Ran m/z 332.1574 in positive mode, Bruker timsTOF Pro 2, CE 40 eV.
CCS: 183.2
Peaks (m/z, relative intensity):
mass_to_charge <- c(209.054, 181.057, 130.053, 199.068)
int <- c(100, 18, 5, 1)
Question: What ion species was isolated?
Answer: [M+H-H2O]+
Question: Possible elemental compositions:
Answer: C18H21F2N3O2 (+1.4 ppm), C23H24ClN (+2.8 ppm), C13H24FN5O3S (+6.6 ppm); 52 CHNOPSFCl formulas within 10 ppm
Question: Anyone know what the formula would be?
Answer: C18H21F2N3O2
Question: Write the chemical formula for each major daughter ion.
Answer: 209.054 C10H7F2N2O+; 181.057 C9H7F2N2+; 130.053 C8H6N2+
Question: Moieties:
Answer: amide; alcohol; benzene ring; piperidine; imidazole
Question: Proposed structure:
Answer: Cn1c(C(F)F)nc2cc(C(=O)N3CCCC(O)(C4CC4)C3)ccc21
